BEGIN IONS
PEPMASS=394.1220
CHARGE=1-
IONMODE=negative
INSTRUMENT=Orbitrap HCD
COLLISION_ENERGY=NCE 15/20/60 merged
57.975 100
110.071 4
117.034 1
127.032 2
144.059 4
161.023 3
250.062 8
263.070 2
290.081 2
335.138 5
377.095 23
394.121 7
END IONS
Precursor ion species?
[M-H]-
From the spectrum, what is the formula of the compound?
C21H21N3O3S
MS2 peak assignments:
377.095 C21H17N2O3S-; 335.138 C20H19N2O3-; 144.059 C5H10N3S-; 57.975 CNS-
Neutral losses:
H3N (ammonia) to 377.095
Total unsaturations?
13
Structure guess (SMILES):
CCC(CC(c1ccccc1)c1c(O)c2ccccc2oc1=O)=NNC(N)=S
Compound:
3-{3-[(aminocarbothioyl)hydrazono]-1-phenylpentyl}-4-hydroxy-2H-chromen-2-one
